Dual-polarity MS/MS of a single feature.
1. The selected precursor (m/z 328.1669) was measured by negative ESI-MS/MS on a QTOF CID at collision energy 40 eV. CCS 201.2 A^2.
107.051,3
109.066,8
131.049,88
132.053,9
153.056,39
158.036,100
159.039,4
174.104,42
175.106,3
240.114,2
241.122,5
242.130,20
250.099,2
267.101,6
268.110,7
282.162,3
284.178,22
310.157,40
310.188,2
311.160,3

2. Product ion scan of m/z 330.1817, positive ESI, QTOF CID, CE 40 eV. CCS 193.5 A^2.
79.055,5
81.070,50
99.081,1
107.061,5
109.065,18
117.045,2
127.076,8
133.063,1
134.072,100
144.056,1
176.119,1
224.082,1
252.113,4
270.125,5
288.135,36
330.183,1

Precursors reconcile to 329.1742 from 328.1669 as [M-H]-, 329.1744 from 330.1817 as [M+H]+.
- Determine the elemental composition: C18H23N3O3
- Which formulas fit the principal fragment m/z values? from the [M-H]- precursor, 310.157 C18H20N3O2-; 284.178 C17H22N3O-; 174.104 C10H12N3-; 158.036 C8H4N3O-; 153.056 C8H9O3-
- Propose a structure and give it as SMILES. CC(C)n1cc2cc(NC(=O)C3CCC(C(=O)O)CC3)ccc2n1
- Identity: (1r,4r)-4-{[2-(propan-2-yl)-2H-indazol-5-yl]carbamoyl}cyclohexane-1-carboxylic acid
